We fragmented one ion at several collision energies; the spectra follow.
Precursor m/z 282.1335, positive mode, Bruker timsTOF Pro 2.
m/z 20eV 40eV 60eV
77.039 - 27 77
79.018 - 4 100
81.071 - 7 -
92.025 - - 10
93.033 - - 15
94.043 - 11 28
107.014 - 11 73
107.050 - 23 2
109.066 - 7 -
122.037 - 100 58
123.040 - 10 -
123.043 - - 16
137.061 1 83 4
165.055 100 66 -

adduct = [M+H]+
formula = C14H19NO5
smiles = CCCOC(=O)CNC(=O)c1cc(OC)cc(OC)c1
name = propyl 2-[(3,5-dimethoxyphenyl)formamido]acetate
